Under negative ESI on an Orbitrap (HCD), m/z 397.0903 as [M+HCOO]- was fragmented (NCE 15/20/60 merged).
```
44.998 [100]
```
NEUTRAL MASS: 352.0915
FORMULA: C16H20N2O3S2
SMILES: c12ccccc1sc(C1CCN(C3CS(=O)(=O)CC3O)CC1)n2
